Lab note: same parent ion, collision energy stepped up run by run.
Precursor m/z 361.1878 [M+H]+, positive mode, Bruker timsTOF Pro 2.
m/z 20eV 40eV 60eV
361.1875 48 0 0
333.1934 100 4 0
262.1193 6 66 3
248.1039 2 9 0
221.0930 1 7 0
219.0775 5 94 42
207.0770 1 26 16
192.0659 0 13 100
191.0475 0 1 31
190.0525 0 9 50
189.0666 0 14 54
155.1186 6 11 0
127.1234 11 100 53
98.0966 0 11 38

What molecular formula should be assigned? C18H24N4O4. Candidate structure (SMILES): COc1cc2nc(CN3CCNC(=O)C3C(C)C)[nH]c(=O)c2cc1OC.
